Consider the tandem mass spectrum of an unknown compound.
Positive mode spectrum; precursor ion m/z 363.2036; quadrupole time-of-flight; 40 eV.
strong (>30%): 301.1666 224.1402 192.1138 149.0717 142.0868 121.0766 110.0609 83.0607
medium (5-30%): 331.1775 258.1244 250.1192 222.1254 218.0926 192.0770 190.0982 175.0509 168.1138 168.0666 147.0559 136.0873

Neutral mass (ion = [M+H]+): 363.2036 - 1.0073 = 362.1963 Da.
Filtering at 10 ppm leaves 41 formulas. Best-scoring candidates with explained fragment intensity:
C18H26N4O4 +2.5 ppm, 100%
C12H27N8O3P +5.4 ppm, 88%
C14H22N10O2 +9.9 ppm, 95%
The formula C18H26N4O4 best accounts for the observed fragments, at +2.5 ppm and RDBE 8.
With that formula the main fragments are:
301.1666 C16H21N4O2+, loss of C2H6O2
192.1138 C10H14N3O+, loss of C8H13NO3
149.0717 C8H9N2O+, loss of C10H18N2O3
121.0766 C7H9N2+, loss of C11H18N2O4
110.0609 C6H8NO+, loss of C12H19N3O3
Note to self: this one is C1OCCC=C1CNC(=O)C1CC(=O)N(CCOC)C1c1nccn1C, C18H26N4O4.
